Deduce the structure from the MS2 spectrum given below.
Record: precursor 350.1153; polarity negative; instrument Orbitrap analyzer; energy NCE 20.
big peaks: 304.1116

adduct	[M+HCOO]-
formula	C15H16FN3O3
smiles	NC(=O)C1(O)CCN(C(=O)c2cc3c(F)cccc3[nH]2)CC1
